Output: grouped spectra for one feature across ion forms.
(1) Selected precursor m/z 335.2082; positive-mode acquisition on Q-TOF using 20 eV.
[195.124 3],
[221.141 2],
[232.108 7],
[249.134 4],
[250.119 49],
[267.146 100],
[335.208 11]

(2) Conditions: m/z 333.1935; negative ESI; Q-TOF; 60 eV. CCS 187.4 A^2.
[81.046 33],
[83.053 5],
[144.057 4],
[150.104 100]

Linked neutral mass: 334.2009 from 335.2082 as [M+H]+; 334.2008 from 333.1935 as [M-H]-
Formula: C17H26N4O3
Fragments: from the [M+H]+ precursor, 267.146 C12H19N4O3+; 250.119 C12H16N3O3+; 249.134 C12H17N4O2+; 232.108 C12H14N3O2+; 195.124 C9H15N4O+
Smiles: CC(OC1CCCC1)C(=O)N1CCCC(c2cc(C(N)=O)[nH]n2)C1
Name: 3-{1-[2-(cyclopentyloxy)propanoyl]piperidin-3-yl}-1H-pyrazole-5-carboxamide
